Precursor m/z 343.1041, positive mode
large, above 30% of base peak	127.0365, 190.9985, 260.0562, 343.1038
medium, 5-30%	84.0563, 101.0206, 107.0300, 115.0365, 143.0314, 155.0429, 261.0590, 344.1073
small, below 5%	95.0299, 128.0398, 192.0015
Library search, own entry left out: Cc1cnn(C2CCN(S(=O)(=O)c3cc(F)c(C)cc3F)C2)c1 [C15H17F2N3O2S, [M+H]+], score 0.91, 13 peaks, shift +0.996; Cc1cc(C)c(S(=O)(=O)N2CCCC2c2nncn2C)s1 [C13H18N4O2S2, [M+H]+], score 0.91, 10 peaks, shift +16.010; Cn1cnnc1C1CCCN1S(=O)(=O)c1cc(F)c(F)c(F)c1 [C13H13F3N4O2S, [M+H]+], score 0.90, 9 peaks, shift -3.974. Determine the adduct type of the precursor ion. [M+H]+. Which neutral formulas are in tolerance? C8H15F5N4O5 (+1.6 ppm), C14H16F2N4O2S (+1.8 ppm), C17H15FN4OS (+5.2 ppm), C14H11FN8O2 (-6.1 ppm), C10H12F2N10S (+9.7 ppm); 91 CHNOPSFCl formulas within 10 ppm. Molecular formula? C14H16F2N4O2S. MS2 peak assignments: 260.0562 C11H12F2NO2S+; 190.9985 C7H5F2O2S+; 127.0365 C7H5F2+; 115.0365 C6H5F2+; 84.0563 C3H6N3+. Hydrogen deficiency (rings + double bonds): 8. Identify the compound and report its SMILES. c1c(F)c(C)cc(F)c1S(=O)(=O)N1CCCC1c1nncn1C. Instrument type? Bruker timsTOF Pro 2. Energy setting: 20/40/60 eV combined. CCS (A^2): 171.6.
